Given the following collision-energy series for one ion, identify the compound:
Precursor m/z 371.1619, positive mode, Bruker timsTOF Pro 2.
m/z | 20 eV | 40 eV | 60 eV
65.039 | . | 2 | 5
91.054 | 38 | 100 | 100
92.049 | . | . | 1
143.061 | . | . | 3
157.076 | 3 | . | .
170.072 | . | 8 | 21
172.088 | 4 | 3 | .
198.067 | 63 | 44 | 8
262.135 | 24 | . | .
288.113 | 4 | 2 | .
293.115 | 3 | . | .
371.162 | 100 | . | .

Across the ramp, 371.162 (C21H19N6O+) is the base peak at the low end and 91.054 (C7H7+) at the high end.
Ion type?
[M+H]+
Which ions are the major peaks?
198.067 C11H8N3O+, 170.072 C10H8N3+, 91.054 C7H7+
So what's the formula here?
C21H18N6O
Give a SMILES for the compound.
O=C(Nc1cnn(Cc2ccccc2)c1)c1ccc(Nc2ncccn2)cc1
